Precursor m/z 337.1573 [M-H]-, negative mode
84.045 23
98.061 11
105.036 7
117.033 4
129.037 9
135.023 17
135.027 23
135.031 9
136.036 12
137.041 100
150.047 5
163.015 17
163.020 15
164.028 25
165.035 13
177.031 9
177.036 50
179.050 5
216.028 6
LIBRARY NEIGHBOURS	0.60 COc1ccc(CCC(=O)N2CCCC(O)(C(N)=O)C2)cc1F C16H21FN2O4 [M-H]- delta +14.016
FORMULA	C17H23FN2O4
FRAGMENTS	177.036 C10H6FO2-; 164.028 C9H5FO2-; 137.041 C8H6FO-
SMILES	COc1ccc(CCC(=O)N2CCCC(O)(CC(N)=O)C2)cc1F
INSTRUMENT	Bruker timsTOF Pro 2
COLLISION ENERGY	60 eV
CCS	179.9
